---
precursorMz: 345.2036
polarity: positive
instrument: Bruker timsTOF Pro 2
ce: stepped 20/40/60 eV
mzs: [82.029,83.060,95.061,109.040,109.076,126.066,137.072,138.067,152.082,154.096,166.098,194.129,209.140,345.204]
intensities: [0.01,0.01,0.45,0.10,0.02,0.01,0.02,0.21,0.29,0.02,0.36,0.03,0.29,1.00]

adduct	[M+H]+
formula	C17H24N6O2
smiles	COc1ccnc(N2CCCN(C(=O)CCc3cnn(C)c3)CC2)n1
name	1-[4-(4-methoxypyrimidin-2-yl)-1,4-diazepan-1-yl]-3-(1-methyl-1H-pyrazol-4-yl)propan-1-one
